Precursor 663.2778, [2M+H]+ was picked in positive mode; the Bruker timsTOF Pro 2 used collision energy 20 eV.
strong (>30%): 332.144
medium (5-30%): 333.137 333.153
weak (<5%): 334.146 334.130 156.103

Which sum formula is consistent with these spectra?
C17H21N3O2S
Proposed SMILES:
n1scc(NC(=O)N(C)CC2CCCOC2)c1-c1ccccc1
Best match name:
1-methyl-1-[(oxan-3-yl)methyl]-3-(3-phenyl-1,2-thiazol-4-yl)urea
